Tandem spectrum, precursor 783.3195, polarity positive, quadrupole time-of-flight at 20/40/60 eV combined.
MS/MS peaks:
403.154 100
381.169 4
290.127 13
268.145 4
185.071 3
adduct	[2M+Na]+
formula	C21H21FN4O2
groups	amide, benzene ring, pyridine, piperidine, pyrazole, aryl fluoride
smiles	Cc1cc(C(=O)N2CCC(Oc3ncccc3F)CC2)nn1-c1ccccc1
